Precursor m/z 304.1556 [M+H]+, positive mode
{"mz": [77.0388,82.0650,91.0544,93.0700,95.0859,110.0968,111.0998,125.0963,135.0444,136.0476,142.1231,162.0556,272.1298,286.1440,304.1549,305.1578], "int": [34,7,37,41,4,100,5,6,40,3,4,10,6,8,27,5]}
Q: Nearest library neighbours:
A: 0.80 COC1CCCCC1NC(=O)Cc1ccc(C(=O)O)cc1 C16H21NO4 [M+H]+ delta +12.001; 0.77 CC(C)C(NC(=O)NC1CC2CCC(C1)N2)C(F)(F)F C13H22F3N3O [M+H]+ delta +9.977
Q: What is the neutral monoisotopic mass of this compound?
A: 303.1471
Q: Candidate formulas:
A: C10H18F5N5 (+0.3 ppm), C17H21NO4 (+4.2 ppm), C15H23F2NOS (+4.9 ppm); 24 CHNOPSFCl formulas within 10 ppm
Q: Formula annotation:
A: C17H21NO4
Q: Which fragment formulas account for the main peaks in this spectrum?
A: 135.0444 C8H7O2+; 110.0968 C7H12N+; 93.0700 C7H9+; 91.0544 C7H7+; 77.0388 C6H5+
Q: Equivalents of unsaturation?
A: 8
Q: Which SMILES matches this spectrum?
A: COC1CC(NC(=O)Cc2cccc(C(=O)O)c2)C12CCC2
Q: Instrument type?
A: Bruker timsTOF Pro 2
Q: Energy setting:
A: stepped 20/40/60 eV
Q: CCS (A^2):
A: 175.4
